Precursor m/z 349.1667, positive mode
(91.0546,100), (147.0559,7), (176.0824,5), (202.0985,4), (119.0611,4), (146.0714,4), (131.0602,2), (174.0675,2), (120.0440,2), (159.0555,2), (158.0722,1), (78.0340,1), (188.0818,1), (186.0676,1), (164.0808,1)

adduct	[M+H]+
formula	C20H20N4O2
precursor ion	C20H21N4O2+
fragments	202.0985 C11H12N3O+; 176.0824 C9H10N3O+; 147.0559 C8H7N2O+; 119.0611 C7H7N2+; 91.0546 C7H7+
diagnostic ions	91.0546 = benzyl/tropylium
smiles	C#CCNC(=O)c1ccc(NC2CCN(Cc3ccccc3)C2=O)nc1
instrument	Bruker timsTOF Pro 2
collision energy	60 eV
ccs	193.5
